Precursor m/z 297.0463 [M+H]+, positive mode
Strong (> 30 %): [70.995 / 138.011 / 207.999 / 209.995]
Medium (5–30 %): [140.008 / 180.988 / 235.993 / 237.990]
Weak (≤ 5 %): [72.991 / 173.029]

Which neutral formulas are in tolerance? C13H13ClN2O2S (+1.3 ppm), C10H11ClF2N2O4 (+5.0 ppm), C11H12ClF3N2S (+9.6 ppm); 72 CHNOPSFCl formulas within 10 ppm
From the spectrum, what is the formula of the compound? C13H13ClN2O2S
What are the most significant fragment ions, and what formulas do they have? 235.993 C11H7ClNOS+, 207.999 C10H7ClNS+, 173.029 C10H7NS+
Predicted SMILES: CON(C)C(=O)Cc1csc(-c2ccccc2Cl)n1
Name: 2-[2-(2-chlorophenyl)-1,3-thiazol-4-yl]-N-methoxy-N-methylacetamide
Instrument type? Bruker timsTOF Pro 2
CE: 40 eV
CCS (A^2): 161.9
